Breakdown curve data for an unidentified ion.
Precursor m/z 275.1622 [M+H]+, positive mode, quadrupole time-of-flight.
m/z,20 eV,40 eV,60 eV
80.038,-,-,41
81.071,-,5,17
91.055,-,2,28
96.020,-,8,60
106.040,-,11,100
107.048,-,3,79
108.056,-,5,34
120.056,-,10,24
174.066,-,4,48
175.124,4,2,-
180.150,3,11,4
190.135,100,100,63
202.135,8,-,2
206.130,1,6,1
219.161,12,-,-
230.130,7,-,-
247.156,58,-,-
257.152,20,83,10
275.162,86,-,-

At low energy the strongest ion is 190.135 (C11H16N3+), but at high energy 106.040 (C5H4N3+) outgrows it.
1. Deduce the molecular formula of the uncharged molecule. C13H18N6O
2. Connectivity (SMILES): O=C(Nc1cc(CC2CCCCC2)n[nH]1)c1c[nH]nn1
3. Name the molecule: N-[3-(cyclohexylmethyl)-1H-pyrazol-5-yl]-1H-1,2,3-triazole-4-carboxamide
